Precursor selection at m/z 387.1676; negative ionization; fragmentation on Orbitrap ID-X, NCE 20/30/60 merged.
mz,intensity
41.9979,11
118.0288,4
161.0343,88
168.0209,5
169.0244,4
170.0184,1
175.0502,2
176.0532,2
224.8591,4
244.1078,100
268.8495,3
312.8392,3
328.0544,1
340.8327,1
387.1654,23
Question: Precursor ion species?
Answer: [M-H]-
Question: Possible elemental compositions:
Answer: C10H26FN8O5P (+0.2 ppm), C19H24N4O5 (+0.5 ppm), C22H29ClN2S (+2.3 ppm); 48 CHNOPSFCl formulas within 5 ppm
Question: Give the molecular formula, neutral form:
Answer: C19H24N4O5
Question: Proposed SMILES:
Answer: N1(C(=O)NC(C)C(=O)OCC)CCC(n2c(=O)[nH]c3ccccc3c2=O)CC1
Question: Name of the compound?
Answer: ethyl 2-(4-(2,4-dioxo-1,2-dihydroquinazolin-3(4H)-yl)piperidine-1-carboxamido)propanoate
